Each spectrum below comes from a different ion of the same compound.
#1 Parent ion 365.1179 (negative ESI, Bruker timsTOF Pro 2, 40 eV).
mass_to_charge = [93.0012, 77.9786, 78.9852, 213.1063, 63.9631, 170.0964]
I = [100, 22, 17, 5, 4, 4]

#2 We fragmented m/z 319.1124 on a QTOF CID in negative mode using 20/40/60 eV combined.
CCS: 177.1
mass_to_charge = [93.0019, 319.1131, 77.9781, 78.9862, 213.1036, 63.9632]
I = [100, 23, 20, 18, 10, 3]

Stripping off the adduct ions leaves 320.1197 from 365.1179 as [M+HCOO]-; 320.1197 from 319.1124 as [M-H]-.
Q: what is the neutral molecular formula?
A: C16H20N2O3S
Q: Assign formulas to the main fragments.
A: from the [M-H]- precursor, 213.1036 C13H13N2O-, 93.0019 C2H5O2S-, 78.9862 CH3O2S-, 77.9781 CH2O2S-, 63.9632 O2S-
Q: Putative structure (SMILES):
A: CN(Cc1cccc2ccccc12)C(=O)NCCS(C)(=O)=O
